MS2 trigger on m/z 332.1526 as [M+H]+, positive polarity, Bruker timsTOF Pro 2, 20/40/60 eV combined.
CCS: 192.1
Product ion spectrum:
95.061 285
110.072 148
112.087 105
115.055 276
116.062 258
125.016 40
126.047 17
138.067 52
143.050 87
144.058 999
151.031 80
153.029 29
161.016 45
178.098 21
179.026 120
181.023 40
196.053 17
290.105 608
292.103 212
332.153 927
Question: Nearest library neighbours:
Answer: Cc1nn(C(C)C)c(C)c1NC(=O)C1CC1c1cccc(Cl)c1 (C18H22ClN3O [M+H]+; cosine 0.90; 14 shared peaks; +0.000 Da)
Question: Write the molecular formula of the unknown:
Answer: C18H22ClN3O
Question: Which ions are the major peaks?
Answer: 290.105 C15H17ClN3O+; 116.062 C9H8+; 115.055 C9H7+; 110.072 C5H8N3+; 95.061 C5H7N2+
Question: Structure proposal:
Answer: c1cc(Cl)ccc1C1CC1C(=O)Nc1c(C)nn(C(C)C)c1C
Question: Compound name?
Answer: 2-(4-chlorophenyl)-N-[3,5-dimethyl-1-(propan-2-yl)-1H-pyrazol-4-yl]cyclopropane-1-carboxamide
